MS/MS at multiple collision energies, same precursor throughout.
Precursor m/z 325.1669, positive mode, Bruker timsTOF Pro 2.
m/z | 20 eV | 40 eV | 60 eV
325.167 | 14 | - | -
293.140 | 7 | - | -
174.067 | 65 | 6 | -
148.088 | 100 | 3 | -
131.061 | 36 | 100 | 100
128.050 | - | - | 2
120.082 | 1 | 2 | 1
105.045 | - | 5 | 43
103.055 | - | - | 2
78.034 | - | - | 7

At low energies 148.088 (C8H10N3+) dominates the spectrum; 131.061 (C8H7N2+) does so at high energies.
Q: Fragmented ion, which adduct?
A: [M+H]+
Q: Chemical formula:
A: C18H20N4O2
Q: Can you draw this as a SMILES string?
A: COC(CNC(=O)NCc1cn2ccccc2n1)c1ccccc1
Q: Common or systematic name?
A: 3-({imidazo[1,2-a]pyridin-2-yl}methyl)-1-(2-methoxy-2-phenylethyl)urea
